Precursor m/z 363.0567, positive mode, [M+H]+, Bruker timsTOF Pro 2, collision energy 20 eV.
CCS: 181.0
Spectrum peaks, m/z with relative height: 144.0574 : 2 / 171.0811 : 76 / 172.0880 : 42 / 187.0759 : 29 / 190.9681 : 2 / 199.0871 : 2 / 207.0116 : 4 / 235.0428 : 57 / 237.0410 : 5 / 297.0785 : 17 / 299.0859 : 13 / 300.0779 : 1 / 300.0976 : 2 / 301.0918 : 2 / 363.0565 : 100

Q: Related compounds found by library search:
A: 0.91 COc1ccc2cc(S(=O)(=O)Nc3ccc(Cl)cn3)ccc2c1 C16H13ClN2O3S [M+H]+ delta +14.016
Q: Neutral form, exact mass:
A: 362.0492
Q: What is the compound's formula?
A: C17H15ClN2O3S
Q: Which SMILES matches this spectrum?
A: CCOc1ccc2cc(S(=O)(=O)Nc3ccc(Cl)cn3)ccc2c1
